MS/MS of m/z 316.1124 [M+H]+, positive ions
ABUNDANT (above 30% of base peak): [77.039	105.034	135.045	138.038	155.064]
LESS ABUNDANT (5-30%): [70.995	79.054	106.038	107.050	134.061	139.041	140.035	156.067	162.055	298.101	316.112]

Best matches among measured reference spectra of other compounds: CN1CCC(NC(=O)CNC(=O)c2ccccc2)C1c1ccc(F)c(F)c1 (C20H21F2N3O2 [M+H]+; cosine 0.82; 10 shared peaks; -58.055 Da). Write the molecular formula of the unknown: C16H17N3O2S. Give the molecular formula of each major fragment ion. 155.064 C7H11N2S+; 138.038 C7H8NS+; 105.034 C7H5O+. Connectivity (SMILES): O=C(CNC(=O)c1ccccc1)NCc1csc(C2CC2)n1. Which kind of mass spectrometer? Bruker timsTOF Pro 2. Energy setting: 20/40/60 eV combined. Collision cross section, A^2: 171.1.
